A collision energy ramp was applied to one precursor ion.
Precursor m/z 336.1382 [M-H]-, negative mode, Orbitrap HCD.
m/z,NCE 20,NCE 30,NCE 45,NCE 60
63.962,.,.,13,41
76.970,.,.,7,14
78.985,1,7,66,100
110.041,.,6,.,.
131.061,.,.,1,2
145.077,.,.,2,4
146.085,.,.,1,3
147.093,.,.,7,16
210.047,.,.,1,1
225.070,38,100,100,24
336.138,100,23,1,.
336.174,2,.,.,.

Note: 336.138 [C16H22N3O3S-] is the top peak at low CE, replaced by 78.985 [CH3O2S-] once the energy is high.
FRAGMENTS	225.070 C10H13N2O2S-, 147.093 C9H11N2-, 78.985 CH3O2S-, 76.970 CHO2S-, 63.962 O2S-
FORMULA	C16H23N3O3S
SMILES	CS(=O)(=O)Nc1cccc2c1CCN(C(=O)NCC1CCC1)C2
